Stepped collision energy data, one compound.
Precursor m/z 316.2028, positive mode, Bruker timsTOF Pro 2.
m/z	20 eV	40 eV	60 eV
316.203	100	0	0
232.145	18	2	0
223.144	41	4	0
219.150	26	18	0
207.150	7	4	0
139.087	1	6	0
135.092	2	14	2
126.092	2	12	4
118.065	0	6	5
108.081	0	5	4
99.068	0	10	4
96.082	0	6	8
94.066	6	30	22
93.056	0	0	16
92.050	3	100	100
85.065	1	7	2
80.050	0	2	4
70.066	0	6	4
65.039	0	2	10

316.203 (C18H26N3O2+) dominates at low energy and 92.050 (C6H6N+) at high energy.
ADDUCT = [M+H]+
FORMULA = C18H25N3O2
SMILES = O=C1C(N(Cc2cccnc2)CC2CCCO2)CCN1C1CC1
